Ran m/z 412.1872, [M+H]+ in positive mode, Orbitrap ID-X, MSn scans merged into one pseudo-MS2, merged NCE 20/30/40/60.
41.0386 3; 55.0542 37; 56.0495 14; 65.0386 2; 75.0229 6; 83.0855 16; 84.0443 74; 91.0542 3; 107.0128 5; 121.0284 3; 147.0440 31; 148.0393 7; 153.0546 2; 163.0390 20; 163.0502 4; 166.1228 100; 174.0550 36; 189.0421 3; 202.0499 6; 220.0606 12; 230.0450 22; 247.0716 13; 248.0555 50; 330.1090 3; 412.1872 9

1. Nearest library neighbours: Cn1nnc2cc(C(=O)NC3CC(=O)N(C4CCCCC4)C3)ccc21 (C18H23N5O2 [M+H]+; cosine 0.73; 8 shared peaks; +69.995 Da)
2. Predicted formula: C22H25N3O5
3. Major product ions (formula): 230.0450 C12H8NO4+; 174.0550 C10H8NO2+; 166.1228 C10H16NO+; 84.0443 C4H6NO+; 55.0542 C4H7+
4. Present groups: amide, lactam, benzene ring
5. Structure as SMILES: O=C(NC1CC(=O)N(C2CCCCC2)C1)c1ncoc1-c1ccc2c(c1)OCCO2
